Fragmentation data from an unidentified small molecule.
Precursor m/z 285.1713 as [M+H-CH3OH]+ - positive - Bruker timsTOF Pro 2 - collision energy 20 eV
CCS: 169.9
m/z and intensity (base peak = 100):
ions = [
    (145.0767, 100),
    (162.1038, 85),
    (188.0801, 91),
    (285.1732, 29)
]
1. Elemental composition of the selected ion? C16H21N4O+
2. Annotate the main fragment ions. 162.1038 C9H12N3+; 145.0767 C9H9N2+
3. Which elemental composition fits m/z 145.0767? C9H9N2+
4. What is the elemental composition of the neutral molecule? C17H24N4O2
5. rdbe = 8
6. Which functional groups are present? methoxy, urea, pyridine, imidazole
7. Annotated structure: COC(C)(CNC(=O)NCc1cn2cc(C)ccc2n1)C1CC1
